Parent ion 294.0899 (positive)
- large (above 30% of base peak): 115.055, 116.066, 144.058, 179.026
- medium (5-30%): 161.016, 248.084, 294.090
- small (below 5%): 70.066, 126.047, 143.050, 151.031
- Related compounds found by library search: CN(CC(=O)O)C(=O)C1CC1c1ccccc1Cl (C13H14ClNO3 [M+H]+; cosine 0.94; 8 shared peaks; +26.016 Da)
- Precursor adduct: [M+H]+
- Monoisotopic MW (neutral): 293.0819
- Which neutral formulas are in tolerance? C15H16ClNO3 (+2.6 ppm), C10H16FN3O4S (-6.6 ppm), C10H13F6NO2 (-8.3 ppm); 43 CHNOPSFCl formulas within 10 ppm
- Provide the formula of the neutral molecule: C15H16ClNO3
- Marker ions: 70.066 = pyrrolinium (proline/pyrrolidine immonium)
- Which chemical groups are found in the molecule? carboxylic acid, amide, benzene ring, pyrrolidine, aryl chloride
- Give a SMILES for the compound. O=C(O)C1CCCN1C(=O)C1CC1c1ccccc1Cl
- Which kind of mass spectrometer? Bruker timsTOF Pro 2
- Energy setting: 20/40/60 eV combined
- Collision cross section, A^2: 163.3
